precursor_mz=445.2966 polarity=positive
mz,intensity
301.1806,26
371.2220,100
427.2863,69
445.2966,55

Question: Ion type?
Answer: [M+H-2H2O]+
Question: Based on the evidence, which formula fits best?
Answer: C27H44O7
Question: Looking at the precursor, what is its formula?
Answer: C27H41O5+
Question: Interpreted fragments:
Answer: 427.2863 C27H39O4+; 371.2220 C23H31O4+; 301.1806 C19H25O3+
Question: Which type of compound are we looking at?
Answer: Lipids and lipid-like molecules > Steroids and steroid derivatives > Bile acids, alcohols and derivatives
Question: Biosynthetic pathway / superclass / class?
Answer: Terpenoids; Steroids; Ecdysteroids
Question: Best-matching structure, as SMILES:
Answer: CC(C)(O)CCC(O)C(C)(O)C1CCC2(O)C3=CC(=O)C4CC(O)C(O)CC4(C)C3CCC12C
Question: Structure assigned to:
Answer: 20-HYDROXYECDYSONE
Question: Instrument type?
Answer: Orbitrap ID-X
Question: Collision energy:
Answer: NCE 20%
